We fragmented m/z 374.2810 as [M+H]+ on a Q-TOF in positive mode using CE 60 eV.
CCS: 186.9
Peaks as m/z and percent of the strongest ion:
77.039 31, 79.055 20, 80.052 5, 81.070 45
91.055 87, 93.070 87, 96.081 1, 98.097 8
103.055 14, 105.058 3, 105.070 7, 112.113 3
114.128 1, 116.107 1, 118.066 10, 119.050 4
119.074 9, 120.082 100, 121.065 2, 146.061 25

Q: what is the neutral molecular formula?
C22H35N3O2
Structural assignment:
CC1CC(C)CN(Cc2ccc(CNC(=O)NCC3CCC(O)C3)cc2)C1
